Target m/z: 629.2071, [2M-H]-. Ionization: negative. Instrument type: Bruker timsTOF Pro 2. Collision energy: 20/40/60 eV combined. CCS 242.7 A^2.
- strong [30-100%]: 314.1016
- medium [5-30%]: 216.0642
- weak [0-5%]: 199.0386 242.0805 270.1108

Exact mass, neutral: 315.1082. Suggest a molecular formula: C15H16F3NO3. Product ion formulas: 216.0642 C10H9F3NO-. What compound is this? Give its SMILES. c1(CCC(=O)NC2CC(C(=O)O)C2)cccc(C(F)(F)F)c1.
